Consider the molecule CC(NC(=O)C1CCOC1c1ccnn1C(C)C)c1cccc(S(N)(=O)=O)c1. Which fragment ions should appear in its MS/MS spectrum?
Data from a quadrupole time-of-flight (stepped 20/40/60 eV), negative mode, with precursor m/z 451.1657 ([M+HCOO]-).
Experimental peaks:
over 30%	375.149 405.160
5 to 30%	182.028 225.034 267.080
up to 5%	79.980 156.012 199.055 333.102 374.117 387.150
